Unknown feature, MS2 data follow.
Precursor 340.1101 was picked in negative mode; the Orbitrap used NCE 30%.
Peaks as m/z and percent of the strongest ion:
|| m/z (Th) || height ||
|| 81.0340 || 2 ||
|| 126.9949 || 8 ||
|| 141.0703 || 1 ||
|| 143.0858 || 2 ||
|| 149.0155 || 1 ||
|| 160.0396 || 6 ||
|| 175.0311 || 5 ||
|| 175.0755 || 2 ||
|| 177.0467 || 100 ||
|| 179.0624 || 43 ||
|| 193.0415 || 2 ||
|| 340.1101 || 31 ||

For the [M-H]- case the neutral comes to 340.1101 + 1.0073 = 341.1174 Da.
33 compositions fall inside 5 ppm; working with C20H20ClNO2 (-2.6 ppm; RDBE 11).
Consistent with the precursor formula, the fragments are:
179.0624 C11H12Cl-, loss of C9H7NO2
177.0467 C11H10Cl-, loss of C9H9NO2
175.0311 C11H8Cl-, loss of C9H11NO2
160.0396 C9H6NO2-, loss of C11H13Cl
Candidate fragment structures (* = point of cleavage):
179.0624 *C1(c2ccc(Cl)cc2)CCCC1
177.0467 *C1(c2ccc(Cl)cc2)CCCC1
160.0396 *C(=O)Nc1cccc(C(C)=O)c1
Structure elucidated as CC(=O)c1cccc(NC(=O)C2(c3ccc(Cl)cc3)CCCC2)c1; its formula is C20H20ClNO2.
